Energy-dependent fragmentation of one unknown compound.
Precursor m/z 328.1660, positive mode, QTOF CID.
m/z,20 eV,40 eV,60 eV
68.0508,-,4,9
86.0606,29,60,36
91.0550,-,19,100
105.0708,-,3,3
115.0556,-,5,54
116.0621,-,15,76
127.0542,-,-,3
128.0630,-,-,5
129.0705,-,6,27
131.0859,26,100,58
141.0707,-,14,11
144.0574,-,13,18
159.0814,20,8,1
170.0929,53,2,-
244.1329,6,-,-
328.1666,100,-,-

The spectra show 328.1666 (C18H22N3O3+) as the strongest signal at low energy, with 91.0550 (C7H7+) taking its place at high energy.
Adduct	[M+H]+
Fragments	170.0929 C7H12N3O2+, 159.0814 C11H11O+, 144.0574 C8H6N3+, 141.0707 C11H9+, 131.0859 C10H11+, 129.0705 C10H9+, 116.0621 C9H8+, 115.0556 C9H7+
Formula	C18H21N3O3
Smiles	Cc1ccc(C=CCC(=O)N2CC(O)CC2c2nc(C)no2)cc1
Name	1-[(2R,4R)-4-hydroxy-2-(3-methyl-1,2,4-oxadiazol-5-yl)pyrrolidin-1-yl]-4-(4-methylphenyl)but-3-en-1-one
